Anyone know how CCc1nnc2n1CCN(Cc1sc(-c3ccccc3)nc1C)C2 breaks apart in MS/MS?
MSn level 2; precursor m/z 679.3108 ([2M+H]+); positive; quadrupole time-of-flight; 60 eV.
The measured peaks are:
#mass/charge	Relative
125.095	38
137.108	27
151.098	51
152.105	32
153.114	21
165.114	187
188.053	244
340.160	1000
Ion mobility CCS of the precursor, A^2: 249.2
